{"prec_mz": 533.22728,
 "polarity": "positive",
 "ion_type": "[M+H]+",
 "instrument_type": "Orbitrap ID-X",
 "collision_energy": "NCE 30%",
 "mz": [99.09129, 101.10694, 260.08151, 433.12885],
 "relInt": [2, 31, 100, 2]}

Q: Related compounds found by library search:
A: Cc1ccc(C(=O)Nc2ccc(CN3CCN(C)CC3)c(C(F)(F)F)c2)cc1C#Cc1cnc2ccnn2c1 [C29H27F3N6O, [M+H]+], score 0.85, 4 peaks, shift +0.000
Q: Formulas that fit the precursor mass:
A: C29H27F3N6O (+0.3 ppm), C20H30F2N8O7 (-1.0 ppm), C23H38ClFN6OS2 (-4.0 ppm), C26H39F2O5PS (-4.5 ppm); 203 CHNOPSFCl formulas within 5 ppm
Q: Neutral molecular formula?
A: C29H27F3N6O
Q: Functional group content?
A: amide; tertiary amine; benzene ring; piperazine; imidazole; trifluoromethyl; alkyne
Q: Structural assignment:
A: c1nc2cccnn2c1C#Cc1cc(C(=O)Nc2ccc(CN3CCN(C)CC3)c(C(F)(F)F)c2)ccc1C
Q: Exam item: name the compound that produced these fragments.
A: Ponatinib
